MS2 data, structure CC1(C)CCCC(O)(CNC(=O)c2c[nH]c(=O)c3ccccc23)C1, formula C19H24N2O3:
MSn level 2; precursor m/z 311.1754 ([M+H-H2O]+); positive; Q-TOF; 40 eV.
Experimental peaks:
m/z,int
81.070,24
89.040,4
123.118,12
128.049,2
140.144,8
144.045,16
146.062,2
172.040,100
189.066,8
CCS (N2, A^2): 183.1
